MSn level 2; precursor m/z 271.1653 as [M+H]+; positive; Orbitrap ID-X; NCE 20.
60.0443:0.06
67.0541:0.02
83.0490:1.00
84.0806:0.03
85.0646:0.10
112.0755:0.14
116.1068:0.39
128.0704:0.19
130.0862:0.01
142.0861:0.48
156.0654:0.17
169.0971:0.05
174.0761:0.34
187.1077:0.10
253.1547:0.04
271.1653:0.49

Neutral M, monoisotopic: 270.1580. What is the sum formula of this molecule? C13H22N2O4. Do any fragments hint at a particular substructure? 84.0806 = tetrahydropyridinium (piperidine type). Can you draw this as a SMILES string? CN(C(=O)N1CCCC(C(=O)O)C1)C1CCOCC1.
